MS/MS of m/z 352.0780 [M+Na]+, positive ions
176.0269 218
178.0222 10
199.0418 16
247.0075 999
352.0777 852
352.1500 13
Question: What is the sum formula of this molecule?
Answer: C18H16FNO2S
Question: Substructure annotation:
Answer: benzene ring; aryl fluoride
Question: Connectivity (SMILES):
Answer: Cc1cccc(CS(=O)Cc2coc(-c3ccc(F)cc3)n2)c1
Question: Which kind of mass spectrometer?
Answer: Bruker timsTOF Pro 2
Question: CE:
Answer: stepped 20/40/60 eV
Question: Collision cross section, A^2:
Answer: 178.1
